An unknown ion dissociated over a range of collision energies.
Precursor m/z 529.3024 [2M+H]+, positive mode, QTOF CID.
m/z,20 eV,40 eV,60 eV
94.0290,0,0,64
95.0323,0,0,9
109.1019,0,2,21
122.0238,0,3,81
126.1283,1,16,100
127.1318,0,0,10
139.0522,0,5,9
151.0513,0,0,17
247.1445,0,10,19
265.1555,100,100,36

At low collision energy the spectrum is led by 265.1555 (C14H21N2O3+); at high energy, 126.1283 (C8H16N+) takes over.
{"fragments": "265.1555 C14H21N2O3+; 247.1445 C14H19N2O2+; 151.0513 C7H7N2O2+; 126.1283 C8H16N+; 122.0238 C6H4NO2+; 109.1019 C8H13+; 94.0290 C5H4NO+", "formula": "C14H20N2O3", "smiles": "CCC1(CO)CCCN(C(=O)c2cccc(=O)[nH]2)C1"}
